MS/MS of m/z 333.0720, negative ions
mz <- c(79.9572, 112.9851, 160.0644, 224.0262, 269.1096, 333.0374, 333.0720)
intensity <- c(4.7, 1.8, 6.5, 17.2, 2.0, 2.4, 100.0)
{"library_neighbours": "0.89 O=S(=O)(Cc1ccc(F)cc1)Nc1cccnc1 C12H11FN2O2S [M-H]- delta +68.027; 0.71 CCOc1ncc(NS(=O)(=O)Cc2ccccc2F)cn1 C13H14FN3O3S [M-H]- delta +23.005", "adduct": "[M-H]-", "formula": "C16H15FN2O3S", "fragments": "224.0262 C9H8N2O3S-; 160.0644 C9H8N2O-; 79.9572 O3S-", "smiles": "CN1C(=O)Cc2cc(NS(=O)(=O)Cc3ccc(F)cc3)ccc21", "instrument": "Orbitrap ID-X", "collision_energy": "NCE 20%"}
